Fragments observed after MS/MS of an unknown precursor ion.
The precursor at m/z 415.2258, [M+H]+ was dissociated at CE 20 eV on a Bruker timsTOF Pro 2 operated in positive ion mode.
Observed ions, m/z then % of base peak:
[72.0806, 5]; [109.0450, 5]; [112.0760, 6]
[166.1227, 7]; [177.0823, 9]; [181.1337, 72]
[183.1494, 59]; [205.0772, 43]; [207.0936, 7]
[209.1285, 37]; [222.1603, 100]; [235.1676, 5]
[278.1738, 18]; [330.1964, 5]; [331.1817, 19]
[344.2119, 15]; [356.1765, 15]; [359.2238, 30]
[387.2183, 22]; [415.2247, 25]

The [M+H]+ assignment implies a neutral mass of 415.2258 - 1.0073 = 414.2185 Da.
89 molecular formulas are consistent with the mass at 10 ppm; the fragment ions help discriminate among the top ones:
C22H31N4O2P +0.1 ppm, 98%
C21H27FN6O2 +1.4 ppm, 100%
C18H28F2N6O3 -1.4 ppm, 96%
C19H32FN4O3P -2.6 ppm, 92%
C24H26N6O +4.1 ppm, 92%
Assigning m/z 109.0450 as C7H6F+ works for C21H27FN6O2; the same peak has no subformula in C22H31N4O2P.
Fragment-based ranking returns C21H27FN6O2; error = +1.4 ppm, RDBE = 11.
Fragments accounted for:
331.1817 C19H24FN2O2+, loss of C2H4N4
209.1285 C11H17N2O2+, loss of C10H11FN4
183.1494 C10H19N2O+, loss of C11H9FN4O
181.1337 C10H17N2O+, loss of C11H11FN4O
166.1227 C10H16NO+, loss of C11H12FN5O
Fragment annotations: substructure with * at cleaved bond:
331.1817 *C(Cc1ccc(F)cc1)C(=O)N1CCC(C(=O)N2CCCC2)CC1
209.1285 *C(=O)N1CCC(C(=O)N2CCCC2)CC1
183.1494 *N1CCC(C(=O)N2CCCC2)CC1
181.1337 *N1CCC(C(=O)N2CCCC2)CC1
Correct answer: Cc1nnnn1C(Cc1ccc(F)cc1)C(=O)N1CCC(C(=O)N2CCCC2)CC1 with formula C21H27FN6O2
